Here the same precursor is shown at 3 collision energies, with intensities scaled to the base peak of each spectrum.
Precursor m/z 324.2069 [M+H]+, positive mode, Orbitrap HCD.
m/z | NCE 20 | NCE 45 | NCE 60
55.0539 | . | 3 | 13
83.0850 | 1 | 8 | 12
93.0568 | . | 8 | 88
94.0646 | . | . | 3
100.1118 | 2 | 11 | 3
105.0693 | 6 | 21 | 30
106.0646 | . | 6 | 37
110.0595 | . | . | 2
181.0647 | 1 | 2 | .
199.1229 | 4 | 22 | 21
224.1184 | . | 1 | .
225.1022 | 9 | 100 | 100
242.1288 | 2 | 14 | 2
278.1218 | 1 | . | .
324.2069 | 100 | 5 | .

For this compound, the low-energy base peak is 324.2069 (C20H26N3O+) and the high-energy base peak is 225.1022 (C14H13N2O+).
- Elemental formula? C20H25N3O
- SMILES: O=C(Nc1cccc(CCc2ccccn2)c1)NC1CCCCC1
